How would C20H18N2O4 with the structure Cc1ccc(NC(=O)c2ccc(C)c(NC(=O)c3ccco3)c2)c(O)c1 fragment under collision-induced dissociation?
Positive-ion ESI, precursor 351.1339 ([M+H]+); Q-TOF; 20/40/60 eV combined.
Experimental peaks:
<peaks>
(77.0389,3)
(95.0129,12)
(144.0812,5)
(172.0763,8)
(200.0713,18)
(228.0663,100)
</peaks>
CCS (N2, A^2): 188.5
